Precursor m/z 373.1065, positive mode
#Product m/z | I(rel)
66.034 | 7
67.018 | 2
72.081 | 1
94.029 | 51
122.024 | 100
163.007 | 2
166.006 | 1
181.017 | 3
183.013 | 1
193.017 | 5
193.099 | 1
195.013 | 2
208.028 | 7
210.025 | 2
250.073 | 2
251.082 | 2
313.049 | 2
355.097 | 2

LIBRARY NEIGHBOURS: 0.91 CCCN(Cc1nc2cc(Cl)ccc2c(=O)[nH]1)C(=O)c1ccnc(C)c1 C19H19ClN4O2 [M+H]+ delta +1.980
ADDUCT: [M+H]+
CANDIDATE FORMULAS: C18H17ClN4O3 (+0.8 ppm), C15H21Cl2F3N2O (+2.5 ppm), C13H25O8PS (-4.2 ppm); 143 CHNOPSFCl formulas within 10 ppm
FORMULA: C18H17ClN4O3
PRECURSOR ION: C18H18ClN4O3+
FRAGMENTS: 208.028 C9H7ClN3O+; 193.017 C9H6ClN2O+; 181.017 C8H6ClN2O+; 122.024 C6H4NO2+; 94.029 C5H4NO+; 66.034 C4H4N+
SMILES: CCCN(Cc1nc2cc(Cl)ccc2c(=O)[nH]1)C(=O)c1cc[nH]c(=O)c1
NAME: N-[(7-chloro-4-oxo-3,4-dihydroquinazolin-2-yl)methyl]-2-oxo-N-propyl-1,2-dihydropyridine-4-carboxamide
INSTRUMENT: Bruker timsTOF Pro 2
COLLISION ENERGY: 40 eV
CCS: 189.1
